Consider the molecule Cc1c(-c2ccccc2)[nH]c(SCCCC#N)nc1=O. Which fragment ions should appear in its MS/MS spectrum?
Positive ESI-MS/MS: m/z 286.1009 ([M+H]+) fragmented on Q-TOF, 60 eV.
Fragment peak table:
  77.0395: 5 "C6H5+"
  85.9701: 15
  91.0550: 40
  103.0545: 7
  104.0500: 5
  105.0345: 8
  115.0549: 100
  130.0654: 9
  140.0500: 14
  158.0608: 6
  160.0766: 2
  183.0562: 3 "C11H7N2O+"
  185.0702: 2 "C11H9N2O+"
  200.0172: 11 "C11H6NOS+"
  217.0440: 8 "C11H9N2OS+"
